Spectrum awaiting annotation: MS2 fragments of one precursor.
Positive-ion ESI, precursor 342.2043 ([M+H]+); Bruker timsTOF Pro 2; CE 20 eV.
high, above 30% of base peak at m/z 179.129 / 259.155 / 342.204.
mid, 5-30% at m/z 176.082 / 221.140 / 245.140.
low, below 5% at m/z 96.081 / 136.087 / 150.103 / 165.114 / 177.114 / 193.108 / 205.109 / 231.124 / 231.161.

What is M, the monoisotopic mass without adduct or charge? 341.1964. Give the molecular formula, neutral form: C17H23N7O. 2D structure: Cc1nc(C2CCCCN2Cc2cc(-c3cnn(C)c3C)no2)n[nH]1.
